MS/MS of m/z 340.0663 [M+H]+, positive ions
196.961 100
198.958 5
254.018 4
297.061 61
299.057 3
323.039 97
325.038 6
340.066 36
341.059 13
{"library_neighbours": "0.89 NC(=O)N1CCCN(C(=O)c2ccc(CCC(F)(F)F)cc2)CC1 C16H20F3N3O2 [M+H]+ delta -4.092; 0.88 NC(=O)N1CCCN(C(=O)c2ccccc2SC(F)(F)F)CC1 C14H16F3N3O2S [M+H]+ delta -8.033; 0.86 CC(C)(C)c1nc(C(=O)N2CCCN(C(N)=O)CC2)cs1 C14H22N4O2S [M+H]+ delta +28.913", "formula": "C14H18BrN3O2", "precursor_ion": "C14H19BrN3O2+", "fragments": "323.039 C14H16BrN2O2+; 297.061 C13H18BrN2O+; 254.018 C11H13BrNO+; 196.961 C8H6BrO+", "smiles": "Cc1cc(Br)cc(C(=O)N2CCCN(C(N)=O)CC2)c1", "instrument": "Bruker timsTOF Pro 2", "collision_energy": "20 eV", "ccs": "170.4"}
